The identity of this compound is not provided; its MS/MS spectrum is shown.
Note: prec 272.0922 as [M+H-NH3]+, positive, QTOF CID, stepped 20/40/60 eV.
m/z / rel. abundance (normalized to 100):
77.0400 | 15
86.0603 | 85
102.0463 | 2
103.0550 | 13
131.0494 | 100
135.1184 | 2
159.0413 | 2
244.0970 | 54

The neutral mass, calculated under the [M+H-NH3]+ assumption, is 272.0922 + 16.0193 = 288.1115 Da.
Candidate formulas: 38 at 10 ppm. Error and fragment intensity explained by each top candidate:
C8H16N8O2S -0.8 ppm, 99%
C15H16N2O4 +1.6 ppm, 99%
C8H21FN4O2S2 +8.6 ppm, 100%
Fragment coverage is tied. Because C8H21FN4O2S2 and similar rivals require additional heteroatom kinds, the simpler C15H16N2O4 is chosen (+1.6 ppm; RDBE 9).
Fragment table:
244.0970 C14H14NO3+, loss of carbon monoxide (CO)
131.0494 C9H7O+, loss of C6H7NO3
103.0550 C8H7+, loss of C7H7NO4
86.0603 C4H8NO+, loss of C11H6O3
77.0400 C6H5+, loss of C9H9NO4; phenyl
Fragment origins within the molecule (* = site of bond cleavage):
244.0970 *C1COCCN1C(=O)Cc1coc2ccccc12
131.0494 *Cc1coc2ccccc12
86.0603 *C1COCCN1*
Candidate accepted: O=C(N)C1COCCN1C(=O)Cc1coc2ccccc12, C15H16N2O4.
